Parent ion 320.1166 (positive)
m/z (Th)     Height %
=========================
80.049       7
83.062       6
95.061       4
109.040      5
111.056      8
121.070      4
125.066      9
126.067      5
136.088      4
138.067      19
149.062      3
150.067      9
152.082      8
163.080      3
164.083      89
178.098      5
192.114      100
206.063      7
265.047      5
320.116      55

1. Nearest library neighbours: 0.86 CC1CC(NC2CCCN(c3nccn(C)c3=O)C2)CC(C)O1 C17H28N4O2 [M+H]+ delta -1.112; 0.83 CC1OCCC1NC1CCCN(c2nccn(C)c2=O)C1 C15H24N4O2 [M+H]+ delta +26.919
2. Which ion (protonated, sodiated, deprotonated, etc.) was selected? [M+H]+
3. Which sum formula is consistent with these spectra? C16H18ClN3O2
4. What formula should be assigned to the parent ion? C16H19ClN3O2+
5. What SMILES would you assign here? Cn1ccnc(N2CCCC(Oc3ccccc3Cl)C2)c1=O
6. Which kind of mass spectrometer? Bruker timsTOF Pro 2
7. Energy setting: 20/40/60 eV combined
8. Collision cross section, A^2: 166.8
